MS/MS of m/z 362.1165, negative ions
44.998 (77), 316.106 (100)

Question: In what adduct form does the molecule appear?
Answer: [M+Cl]-
Question: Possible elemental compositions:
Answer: C19H21NO4 (+0.1 ppm), C14H24F3NO2S (-2.7 ppm), C14H22ClN5O2 (+2.7 ppm), C14H21F4NO3 (+4.1 ppm), C14H30ClNOS2 (+4.2 ppm); 20 CHNOPSFCl formulas within 5 ppm
Question: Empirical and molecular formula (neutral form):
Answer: C19H21NO4
Question: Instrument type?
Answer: Orbitrap ID-X
Question: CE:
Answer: NCE 15
